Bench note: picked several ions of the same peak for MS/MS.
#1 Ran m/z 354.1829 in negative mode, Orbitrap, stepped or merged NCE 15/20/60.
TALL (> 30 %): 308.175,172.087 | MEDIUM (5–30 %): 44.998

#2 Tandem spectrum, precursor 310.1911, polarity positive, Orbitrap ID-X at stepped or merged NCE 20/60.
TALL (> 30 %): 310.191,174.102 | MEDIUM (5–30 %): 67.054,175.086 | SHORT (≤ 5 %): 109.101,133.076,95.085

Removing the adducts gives 309.1847 from 354.1829 as [M+HCOO]-, 309.1838 from 310.1911 as [M+H]+.
Formula	C19H23N3O
Fragments	from the [M+HCOO]- precursor, 308.175 C19H22N3O-
Class	Diazanaphthalenes / Benzodiazines
Smiles	Cc1nc2ccc(NC(=O)CC3CC4CCC3C4)cc2nc1C
Name	2-bicyclo[2.2.1]hept-2-yl-N-(2,3-dimethylquinoxalin-6-yl)acetamide
